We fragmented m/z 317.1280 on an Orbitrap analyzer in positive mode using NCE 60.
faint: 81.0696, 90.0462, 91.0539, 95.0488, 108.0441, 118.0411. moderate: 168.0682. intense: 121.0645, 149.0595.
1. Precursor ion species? [M+H]+
2. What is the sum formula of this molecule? C20H16N2O2
3. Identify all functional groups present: ester, benzene ring, imidazole
4. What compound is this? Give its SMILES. CC(=O)Oc1ccc(Cn2cnc3cc4ccccc4cc32)cc1
